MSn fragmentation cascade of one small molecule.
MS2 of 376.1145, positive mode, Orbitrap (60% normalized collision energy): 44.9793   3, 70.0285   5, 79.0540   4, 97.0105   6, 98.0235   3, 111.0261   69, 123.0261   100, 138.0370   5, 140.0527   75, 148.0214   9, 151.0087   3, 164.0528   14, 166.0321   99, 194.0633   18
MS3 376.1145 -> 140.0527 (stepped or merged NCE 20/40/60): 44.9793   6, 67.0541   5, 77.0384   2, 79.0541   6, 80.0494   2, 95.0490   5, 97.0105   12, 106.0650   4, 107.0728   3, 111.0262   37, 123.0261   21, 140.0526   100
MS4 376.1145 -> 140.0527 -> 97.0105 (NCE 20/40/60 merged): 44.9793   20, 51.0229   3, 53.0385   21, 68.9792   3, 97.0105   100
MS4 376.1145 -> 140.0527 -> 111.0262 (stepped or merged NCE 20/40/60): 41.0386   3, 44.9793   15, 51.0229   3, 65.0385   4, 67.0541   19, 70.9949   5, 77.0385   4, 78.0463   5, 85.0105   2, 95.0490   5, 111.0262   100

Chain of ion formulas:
C18H22N3O2S2+ -(C11H12N2O2S)-> C7H10NS+ -(C2H5N)-> C5H5S+
C18H22N3O2S2+ -(C11H12N2O2S)-> C7H10NS+ -(CH3N)-> C6H7S+
Adduct: [M+H]+
Formula: C18H21N3O2S2
Smiles: O=C(CCNC(=O)N1CCc2sccc2C1)N1CCc2sccc2C1
